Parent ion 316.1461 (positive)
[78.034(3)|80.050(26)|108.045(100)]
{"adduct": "[M+H]+", "formula": "C17H18FN3O2", "fragments": "108.045 C6H6NO+, 80.050 C5H6N+", "smiles": "CN(C(=O)c1cccn1C)C1CCN(c2ccccc2F)C1=O", "instrument": "Bruker timsTOF Pro 2", "collision_energy": "60 eV", "ccs": "171.0"}
